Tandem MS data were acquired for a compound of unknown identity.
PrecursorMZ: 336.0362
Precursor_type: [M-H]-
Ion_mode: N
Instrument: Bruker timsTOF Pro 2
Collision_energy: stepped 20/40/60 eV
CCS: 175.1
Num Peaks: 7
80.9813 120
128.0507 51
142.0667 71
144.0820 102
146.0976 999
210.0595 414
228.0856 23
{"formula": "C15H15NO4S2", "smiles": "CC1CCN(S(=O)(=O)c2cc(C(=O)O)cs2)c2ccccc21", "name": "5-[(4-methyl-1,2,3,4-tetrahydroquinolin-1-yl)sulfonyl]thiophene-3-carboxylic acid"}
